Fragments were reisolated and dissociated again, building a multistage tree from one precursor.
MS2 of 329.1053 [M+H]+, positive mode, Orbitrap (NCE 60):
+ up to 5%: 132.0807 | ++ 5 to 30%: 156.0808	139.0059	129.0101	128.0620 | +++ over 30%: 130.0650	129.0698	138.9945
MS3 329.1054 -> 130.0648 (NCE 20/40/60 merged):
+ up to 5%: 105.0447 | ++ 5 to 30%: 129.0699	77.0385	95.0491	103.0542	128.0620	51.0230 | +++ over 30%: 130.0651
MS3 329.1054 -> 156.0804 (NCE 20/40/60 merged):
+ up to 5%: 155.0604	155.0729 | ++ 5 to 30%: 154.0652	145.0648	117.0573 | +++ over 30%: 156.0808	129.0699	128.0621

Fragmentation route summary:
C18H18ClN2O2+ -(C9H10ClNO2)-> C9H8N+
C18H18ClN2O2+ -(C7H8ClNO2)-> C11H10N+
1. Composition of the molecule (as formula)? C18H17ClN2O2
2. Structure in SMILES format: N(C(=O)c1ccc(Cl)cc1)C(CO)Cc1c[nH]c2ccccc12
